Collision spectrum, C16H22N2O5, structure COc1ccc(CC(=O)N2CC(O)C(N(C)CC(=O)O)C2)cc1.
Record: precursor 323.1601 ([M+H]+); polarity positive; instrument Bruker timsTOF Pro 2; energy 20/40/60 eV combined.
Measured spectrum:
over 30% | 121.0654 [C8H9O+] 175.1083 [C7H15N2O3+] 323.1605 [C16H23N2O5+]
5 to 30% | 68.0500 [C4H6N+] 77.0390 [C6H5+] 78.0461 [C6H6+] 86.0603 [C4H8NO+] 91.0548 [C7H7+] 102.0552 [C4H8NO2+] 129.1027 [C6H13N2O+] 277.1554 [C15H21N2O3+]
up to 5% | 131.0822 [C5H11N2O2+]
